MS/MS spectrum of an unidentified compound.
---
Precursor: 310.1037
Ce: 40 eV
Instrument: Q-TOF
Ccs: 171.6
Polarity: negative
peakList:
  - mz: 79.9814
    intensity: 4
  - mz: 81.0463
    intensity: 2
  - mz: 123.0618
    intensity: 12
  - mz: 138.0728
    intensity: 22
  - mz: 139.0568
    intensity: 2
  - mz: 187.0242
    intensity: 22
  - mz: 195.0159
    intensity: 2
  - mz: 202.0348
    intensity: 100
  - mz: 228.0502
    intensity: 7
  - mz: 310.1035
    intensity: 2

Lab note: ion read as [M-H]-, so M = 310.1037 + 1.0073 = 311.1110 Da.
Mass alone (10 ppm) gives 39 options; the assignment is C14H18FN3O2S, error +1.9 ppm, RDBE 7.
MS2 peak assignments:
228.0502 C10H11FNO2S-, loss of C4H6N2
202.0348 C8H9FNO2S-, loss of C6H8N2
187.0242 C8H8FO2S-, loss of C6H9N3
123.0618 C8H8F-, loss of C6H9N3O2S
79.9814 H2NO2S-, loss of C14H15FN2
Product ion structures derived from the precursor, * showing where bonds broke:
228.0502 *C(C)NS(=O)(=O)c1cc(C)c(F)c(C)c1
202.0348 *NS(=O)(=O)c1cc(C)c(F)c(C)c1
187.0242 *S(=O)(=O)c1cc(C)c(F)c(C)c1
123.0618 *c1cc(C)c(F)c(C)c1
In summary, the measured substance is Cc1cc(S(=O)(=O)NC(C)c2cnn(C)c2)cc(C)c1F, of composition C14H18FN3O2S.
